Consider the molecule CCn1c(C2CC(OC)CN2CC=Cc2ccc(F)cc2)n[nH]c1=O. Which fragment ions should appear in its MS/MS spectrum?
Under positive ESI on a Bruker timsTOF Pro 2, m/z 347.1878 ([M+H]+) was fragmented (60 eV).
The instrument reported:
83.030|0.03 / 109.046|0.51 C7H6F+ /
115.055|1.00 / 133.046|0.54 C9H6F+ /
135.061|0.80 C9H8F+
CCS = 185.8
